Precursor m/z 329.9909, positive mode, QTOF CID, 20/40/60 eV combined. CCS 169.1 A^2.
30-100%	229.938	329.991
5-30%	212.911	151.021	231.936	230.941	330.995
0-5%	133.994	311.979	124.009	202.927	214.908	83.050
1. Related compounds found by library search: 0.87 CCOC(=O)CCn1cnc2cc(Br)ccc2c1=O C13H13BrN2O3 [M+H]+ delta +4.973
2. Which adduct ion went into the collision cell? [M+H]+
3. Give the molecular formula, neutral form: C11H12BrN3O2S
4. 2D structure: OC1CC(Nc2ncc3scc(Br)c3n2)CC1O
